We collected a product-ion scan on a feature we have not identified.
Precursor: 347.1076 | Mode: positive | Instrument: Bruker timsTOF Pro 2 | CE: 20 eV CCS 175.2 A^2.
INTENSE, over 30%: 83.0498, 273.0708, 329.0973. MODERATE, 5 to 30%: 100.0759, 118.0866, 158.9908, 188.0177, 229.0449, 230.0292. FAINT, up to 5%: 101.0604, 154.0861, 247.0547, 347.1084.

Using [M+H]+, the arithmetic 347.1076 - 1.0073 gives 346.1003 Da for M.
Note: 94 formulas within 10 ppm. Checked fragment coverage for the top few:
C14H19FN2O5S +1.3 ppm, 97%
C10H24ClN4O3PS +2.3 ppm, 99%
C9H20ClFN6O3S +3.8 ppm, 92%
Candidate C14H19FN2O5S preferred (+1.3 ppm, RDBE 6); candidates such as C10H24ClN4O3PS achieve the same coverage only with more heteroatom kinds.
Product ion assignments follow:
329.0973 C14H18FN2O4S+, loss of water (H2O)
273.0708 C11H14FN2O3S+, loss of C3H6O2 (methyl acetate or propionic acid)
230.0292 C9H9FNO3S+, loss of C5H11NO2
229.0449 C9H10FN2O2S+, loss of C5H10O3
188.0177 C7H7FNO2S+, loss of C7H13NO3
158.9908 C6H4FO2S+, loss of C8H16N2O3
118.0866 C5H12NO2+, loss of C9H8FNO3S
100.0759 C5H10NO+, loss of C9H10FNO4S
83.0498 C5H7O+, loss of C9H13FN2O4S
Here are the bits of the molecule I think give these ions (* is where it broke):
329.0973 *C(=O)C(C)C(C)NC(=O)CCNS(=O)(=O)c1ccc(F)cc1
273.0708 *C(C)NC(=O)CCNS(=O)(=O)c1ccc(F)cc1
230.0292 *C(=O)CCNS(=O)(=O)c1ccc(F)cc1
188.0177 *CNS(=O)(=O)c1ccc(F)cc1
What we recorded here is 3-[3-(4-fluorobenzenesulfonamido)propanamido]-2-methylbutanoic acid, with formula C14H19FN2O5S and SMILES c1(S(=O)(=O)NCCC(=O)NC(C)C(C)C(=O)O)ccc(F)cc1.
